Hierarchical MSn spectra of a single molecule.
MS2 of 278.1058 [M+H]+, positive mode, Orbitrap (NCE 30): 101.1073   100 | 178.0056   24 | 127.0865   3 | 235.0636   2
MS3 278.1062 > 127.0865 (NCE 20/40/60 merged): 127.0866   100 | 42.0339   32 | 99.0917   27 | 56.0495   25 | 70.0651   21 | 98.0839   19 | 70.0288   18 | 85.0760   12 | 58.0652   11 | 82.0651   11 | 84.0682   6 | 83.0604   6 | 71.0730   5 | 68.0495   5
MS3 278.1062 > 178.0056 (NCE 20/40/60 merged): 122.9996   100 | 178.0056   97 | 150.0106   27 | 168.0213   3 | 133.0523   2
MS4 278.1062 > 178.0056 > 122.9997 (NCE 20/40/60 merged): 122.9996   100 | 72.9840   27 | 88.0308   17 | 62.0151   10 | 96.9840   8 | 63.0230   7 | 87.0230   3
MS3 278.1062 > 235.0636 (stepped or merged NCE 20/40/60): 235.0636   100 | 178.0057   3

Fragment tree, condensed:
C14H17ClN3O+ -(C8H6ClN)-> C6H11N2O+
C14H17ClN3O+ -(C5H12N2)-> C9H5ClNO+ -(C2HNO)-> C7H4Cl+
C14H17ClN3O+ -(C2H5N)-> C12H12ClN2O+
formula	C14H16ClN3O
class	Organoheterocyclic compounds > Indoles and derivatives > Indolecarboxylic acids and derivatives
smiles	CN1CCN(C(=O)c2cc3cc(Cl)ccc3[nH]2)CC1
